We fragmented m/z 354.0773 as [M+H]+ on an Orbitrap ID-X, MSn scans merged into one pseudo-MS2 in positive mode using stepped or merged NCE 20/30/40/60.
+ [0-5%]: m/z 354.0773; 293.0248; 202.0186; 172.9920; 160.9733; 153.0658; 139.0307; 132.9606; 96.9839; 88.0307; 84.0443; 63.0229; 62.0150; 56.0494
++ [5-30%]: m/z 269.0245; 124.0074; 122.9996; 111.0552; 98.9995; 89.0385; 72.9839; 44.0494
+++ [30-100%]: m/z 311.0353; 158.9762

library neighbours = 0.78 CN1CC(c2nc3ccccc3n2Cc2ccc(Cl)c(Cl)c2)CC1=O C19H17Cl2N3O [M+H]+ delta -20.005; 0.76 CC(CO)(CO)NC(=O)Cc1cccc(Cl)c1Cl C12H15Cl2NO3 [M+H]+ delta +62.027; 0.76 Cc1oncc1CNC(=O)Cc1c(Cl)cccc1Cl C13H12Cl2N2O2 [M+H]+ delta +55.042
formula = C16H17Cl2N3O2
precursor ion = C16H18Cl2N3O2+
rdbe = 9
smiles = CC(N)CC(=O)Nc1ccc(=O)n(Cc2ccc(Cl)c(Cl)c2)c1
